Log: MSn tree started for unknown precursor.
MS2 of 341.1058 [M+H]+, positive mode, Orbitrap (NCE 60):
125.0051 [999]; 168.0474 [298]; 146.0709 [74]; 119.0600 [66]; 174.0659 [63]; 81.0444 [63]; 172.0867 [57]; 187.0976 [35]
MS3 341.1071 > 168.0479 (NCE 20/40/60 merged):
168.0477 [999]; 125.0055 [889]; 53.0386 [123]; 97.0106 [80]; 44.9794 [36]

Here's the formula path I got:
C17H17N4O2S+ -(C9H7N3O)-> C8H10NOS+
Write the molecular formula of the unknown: C17H16N4O2S
Molecular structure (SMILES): c1(C(=O)NCCn2ccn3nc(-c4ccco4)cc23)cc(C)cs1
